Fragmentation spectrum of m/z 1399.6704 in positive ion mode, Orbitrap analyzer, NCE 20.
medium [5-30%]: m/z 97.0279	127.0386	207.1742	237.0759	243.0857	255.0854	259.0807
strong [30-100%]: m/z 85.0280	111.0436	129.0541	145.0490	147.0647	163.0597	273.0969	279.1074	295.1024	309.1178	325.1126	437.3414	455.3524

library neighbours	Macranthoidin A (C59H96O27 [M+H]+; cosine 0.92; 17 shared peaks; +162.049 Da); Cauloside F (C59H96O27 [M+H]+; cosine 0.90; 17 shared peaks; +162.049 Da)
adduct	[M+H]+
formula	C65H106O32
class	Lipids and lipid-like molecules > Prenol lipids
name	Macranthoidin B
smiles	C12(C)CCC3(C(=O)OC4OC(COC5OC(CO)C(O)C(O)C5O)C(O)C(O)C4O)CCC(C)(C)CC3C1=CCC1C3(C)CCC(OC4OCC(O)C(O)C4OC4OC(C)C(O)C(OC5OC(CO)C(OC6OC(CO)C(O)C(O)C6O)C(O)C5O)C4O)C(C)(CO)C3CCC12C
